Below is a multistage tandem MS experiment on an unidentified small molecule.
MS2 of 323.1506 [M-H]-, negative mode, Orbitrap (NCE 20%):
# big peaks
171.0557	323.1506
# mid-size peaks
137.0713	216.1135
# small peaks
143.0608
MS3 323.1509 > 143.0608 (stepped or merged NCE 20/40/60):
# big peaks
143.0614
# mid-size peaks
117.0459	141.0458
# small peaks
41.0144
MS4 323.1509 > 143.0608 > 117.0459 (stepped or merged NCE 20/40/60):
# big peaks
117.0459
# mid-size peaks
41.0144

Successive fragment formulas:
C18H19N4O2- -(C9H12N2O2)-> C9H7N2- -(C2H2)-> C7H5N2-
Identify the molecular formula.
C18H20N4O2
Assigned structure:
COc1ncccc1CN(C)C(=O)CCc1nc2ccccc2[nH]1
Title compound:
3-(1H-1,3-BENZODIAZOL-2-YL)-N-[(2-METHOXYPYRIDIN-3-YL)METHYL]-N-METHYLPROPANAMIDE
